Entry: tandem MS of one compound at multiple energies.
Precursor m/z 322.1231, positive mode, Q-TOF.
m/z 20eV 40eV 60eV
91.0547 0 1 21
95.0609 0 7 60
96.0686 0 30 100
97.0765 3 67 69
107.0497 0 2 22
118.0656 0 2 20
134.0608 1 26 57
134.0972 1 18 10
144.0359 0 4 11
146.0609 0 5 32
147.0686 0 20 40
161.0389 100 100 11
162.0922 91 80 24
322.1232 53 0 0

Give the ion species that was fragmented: [M+H]+
Assign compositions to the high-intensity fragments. 162.0922 C10H12NO+; 147.0686 C9H9NO+; 146.0609 C9H8NO+; 134.0972 C9H12N+; 134.0608 C8H8NO+; 118.0656 C8H8N+; 107.0497 C7H7O+; 97.0765 C5H9N2+
Anyone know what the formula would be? C15H19N3O3S
Structure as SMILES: Cc1ccc2c(c1)OC(C)CN2S(=O)(=O)c1c(C)n[nH]c1C
